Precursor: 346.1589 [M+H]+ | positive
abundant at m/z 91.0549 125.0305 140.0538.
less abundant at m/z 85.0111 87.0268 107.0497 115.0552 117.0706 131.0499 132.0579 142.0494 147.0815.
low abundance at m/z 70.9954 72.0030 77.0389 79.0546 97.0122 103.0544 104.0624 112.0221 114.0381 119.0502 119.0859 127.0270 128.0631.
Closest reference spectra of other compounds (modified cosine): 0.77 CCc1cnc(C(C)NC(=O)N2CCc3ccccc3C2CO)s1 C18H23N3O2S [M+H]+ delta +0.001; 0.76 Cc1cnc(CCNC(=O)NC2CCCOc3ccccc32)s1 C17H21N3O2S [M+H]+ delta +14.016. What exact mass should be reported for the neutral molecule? 345.1511. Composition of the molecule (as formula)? C18H23N3O2S. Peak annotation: 147.0815 C10H11O+; 140.0538 C7H10NS+; 125.0305 C6H7NS+; 115.0552 C9H7+; 91.0549 C7H7+. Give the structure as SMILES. CCc1cnc(C(C)NC(=O)NC2CCc3c(OC)cccc32)s1. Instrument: Bruker timsTOF Pro 2. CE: 60 eV. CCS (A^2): 184.0.
